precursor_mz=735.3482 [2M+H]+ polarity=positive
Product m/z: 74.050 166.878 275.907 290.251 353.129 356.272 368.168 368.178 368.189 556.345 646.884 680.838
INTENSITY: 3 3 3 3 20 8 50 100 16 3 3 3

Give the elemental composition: C21H22FN3O2. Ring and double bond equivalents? 12. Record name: 4-(3-fluorophenyl)-N-[(5-methyl-1H-1,3-benzodiazol-2-yl)methyl]oxane-4-carboxamide. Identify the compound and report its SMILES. Cc1ccc2[nH]c(CNC(=O)C3(c4cccc(F)c4)CCOCC3)nc2c1. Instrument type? Bruker timsTOF Pro 2. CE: 20/40/60 eV combined. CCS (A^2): 264.5.
